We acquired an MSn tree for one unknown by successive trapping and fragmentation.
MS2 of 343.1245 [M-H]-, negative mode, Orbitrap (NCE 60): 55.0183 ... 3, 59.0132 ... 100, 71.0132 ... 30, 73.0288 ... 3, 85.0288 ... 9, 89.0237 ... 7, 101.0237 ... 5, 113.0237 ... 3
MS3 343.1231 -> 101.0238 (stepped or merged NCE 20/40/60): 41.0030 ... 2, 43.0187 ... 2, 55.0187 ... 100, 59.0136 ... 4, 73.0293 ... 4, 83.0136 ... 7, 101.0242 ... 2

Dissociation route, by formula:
C12H23O11- -(C8H18O8)-> C4H5O3-
Formula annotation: C12H24O11. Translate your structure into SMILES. OCC(O)C(O)C(OC1OC(CO)C(O)C(O)C1O)C(O)CO. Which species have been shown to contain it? Helianthus annuus.
